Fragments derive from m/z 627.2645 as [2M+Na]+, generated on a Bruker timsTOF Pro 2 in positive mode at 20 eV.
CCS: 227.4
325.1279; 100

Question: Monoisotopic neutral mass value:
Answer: 302.1379
Question: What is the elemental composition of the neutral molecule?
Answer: C15H18N4O3
Question: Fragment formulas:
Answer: 325.1279 C15H18N4NaO3+
